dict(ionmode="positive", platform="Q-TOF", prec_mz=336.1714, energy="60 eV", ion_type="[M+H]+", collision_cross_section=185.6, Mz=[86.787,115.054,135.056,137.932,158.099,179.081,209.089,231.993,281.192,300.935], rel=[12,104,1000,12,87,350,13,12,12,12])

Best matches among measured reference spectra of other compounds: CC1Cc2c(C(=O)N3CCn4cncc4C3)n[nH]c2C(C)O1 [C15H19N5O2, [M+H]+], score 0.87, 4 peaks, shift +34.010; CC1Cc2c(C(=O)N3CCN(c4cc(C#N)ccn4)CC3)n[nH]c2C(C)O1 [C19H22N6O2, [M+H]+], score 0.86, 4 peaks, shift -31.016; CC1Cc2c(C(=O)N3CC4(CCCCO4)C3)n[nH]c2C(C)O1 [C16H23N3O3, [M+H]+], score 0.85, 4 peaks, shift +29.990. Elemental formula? C20H21N3O2. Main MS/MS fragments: 135.056 C7H7N2O+; 115.054 C9H7+. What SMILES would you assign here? Cc1cc(C(=O)N2CCCCC2c2ccccc2)c2c(C)noc2n1.
